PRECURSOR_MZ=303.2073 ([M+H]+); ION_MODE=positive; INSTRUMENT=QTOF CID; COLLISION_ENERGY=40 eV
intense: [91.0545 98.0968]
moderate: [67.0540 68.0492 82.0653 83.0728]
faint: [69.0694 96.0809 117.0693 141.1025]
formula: C18H26N2O2
smiles: c1ccccc1C1(CNC(=O)N(C)CC(O)C2CC2)CCC1
name: 3-(2-cyclopropyl-2-hydroxyethyl)-3-methyl-1-[(1-phenylcyclobutyl)methyl]urea
